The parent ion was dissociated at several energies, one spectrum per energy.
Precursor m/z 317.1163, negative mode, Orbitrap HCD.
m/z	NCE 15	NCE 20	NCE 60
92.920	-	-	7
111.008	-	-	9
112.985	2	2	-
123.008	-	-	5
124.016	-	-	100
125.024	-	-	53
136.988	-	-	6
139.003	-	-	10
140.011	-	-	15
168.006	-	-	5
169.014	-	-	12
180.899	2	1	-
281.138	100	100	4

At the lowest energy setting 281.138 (C15H21O5-) is the base peak; at the highest, 124.016 (C6H4O3-) is.
- Adduct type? [M+Cl]-
- Annotate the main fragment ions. 281.138 C15H21O5-; 169.014 C7H5O5-; 140.011 C6H4O4-; 139.003 C6H3O4-; 125.024 C6H5O3-; 124.016 C6H4O3-
- Molecular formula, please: C15H22O5
- Compound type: Benzenoids > Benzene and substituted derivatives > Benzoic acids and derivatives
- Which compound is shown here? Octyl gallate
- Candidate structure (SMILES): c1c(C(=O)OCCCCCCCC)cc(O)c(O)c1O
